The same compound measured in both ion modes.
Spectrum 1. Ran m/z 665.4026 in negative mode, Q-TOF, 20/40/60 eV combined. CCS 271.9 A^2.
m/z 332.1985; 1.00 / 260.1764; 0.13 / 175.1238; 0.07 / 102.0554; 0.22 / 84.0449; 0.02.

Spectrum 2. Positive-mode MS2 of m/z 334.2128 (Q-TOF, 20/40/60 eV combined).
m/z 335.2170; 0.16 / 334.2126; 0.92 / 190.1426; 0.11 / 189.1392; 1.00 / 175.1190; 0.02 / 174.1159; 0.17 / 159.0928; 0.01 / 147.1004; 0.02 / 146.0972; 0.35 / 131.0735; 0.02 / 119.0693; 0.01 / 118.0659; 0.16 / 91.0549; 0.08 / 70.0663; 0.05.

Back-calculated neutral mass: 333.2049 from 665.4026 as [2M-H]-, 333.2055 from 334.2128 as [M+H]+.
Q: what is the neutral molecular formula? C18H27N3O3. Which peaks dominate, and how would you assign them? from the [2M-H]- precursor, 332.1985 C18H26N3O3-, 260.1764 C15H22N3O-, 175.1238 C11H15N2-, 102.0554 C4H8NO2-. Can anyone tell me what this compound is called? 3-{N-methyl-3-[4-(3-methylphenyl)piperazin-1-yl]propanamido}propanoic acid. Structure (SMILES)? Cc1cccc(N2CCN(CCC(=O)N(C)CCC(=O)O)CC2)c1.
